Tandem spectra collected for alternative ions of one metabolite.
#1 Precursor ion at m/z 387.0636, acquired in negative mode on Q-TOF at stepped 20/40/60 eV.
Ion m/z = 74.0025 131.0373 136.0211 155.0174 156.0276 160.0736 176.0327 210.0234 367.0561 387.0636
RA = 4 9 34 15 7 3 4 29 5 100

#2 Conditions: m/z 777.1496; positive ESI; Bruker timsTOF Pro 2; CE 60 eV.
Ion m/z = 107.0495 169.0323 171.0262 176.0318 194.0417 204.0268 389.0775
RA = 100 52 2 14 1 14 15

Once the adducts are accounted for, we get 388.0709 from 387.0636 as [M-H]-, 388.0712 from 777.1496 as [2M+H]+.
Question: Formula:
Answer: C16H15F3N2O4S
Question: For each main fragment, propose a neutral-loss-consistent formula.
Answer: from the [M-H]- precursor, 367.0561 C16H13F2N2O4S-; 210.0234 C9H8NO3S-; 176.0327 C7H5F3NO-; 155.0174 C7H7O2S-; 131.0373 C8H5NO-
Question: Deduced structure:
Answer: CS(=O)(=O)c1ccc(CNC(=O)c2cccc(OCC(F)(F)F)n2)cc1
Question: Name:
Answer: N-[(4-methanesulfonylphenyl)methyl]-6-(2,2,2-trifluoroethoxy)pyridine-2-carboxamide
